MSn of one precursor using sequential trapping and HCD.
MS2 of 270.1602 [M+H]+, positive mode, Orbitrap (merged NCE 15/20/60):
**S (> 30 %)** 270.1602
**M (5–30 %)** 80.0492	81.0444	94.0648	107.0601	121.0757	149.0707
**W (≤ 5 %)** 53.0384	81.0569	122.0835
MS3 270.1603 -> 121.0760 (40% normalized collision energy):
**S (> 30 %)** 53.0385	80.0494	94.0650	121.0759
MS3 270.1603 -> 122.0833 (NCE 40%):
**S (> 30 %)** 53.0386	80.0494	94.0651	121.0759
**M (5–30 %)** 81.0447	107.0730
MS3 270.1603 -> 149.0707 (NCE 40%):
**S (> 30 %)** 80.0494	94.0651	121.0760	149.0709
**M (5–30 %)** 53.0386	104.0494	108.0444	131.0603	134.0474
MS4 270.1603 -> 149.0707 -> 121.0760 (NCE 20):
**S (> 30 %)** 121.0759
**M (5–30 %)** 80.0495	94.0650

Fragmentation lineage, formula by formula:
C16H20N3O+ -(C9H11NO)-> C7H9N2+
C16H20N3O+ -(C9H10NO)-> C7H10N2+
C16H20N3O+ -(C8H11N)-> C8H9N2O+ -(CO)-> C7H9N2+
Which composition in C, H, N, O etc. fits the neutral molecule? C16H19N3O. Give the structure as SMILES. Cc1ccc(NC(=O)C2CC2c2cncn2C)cc1C.
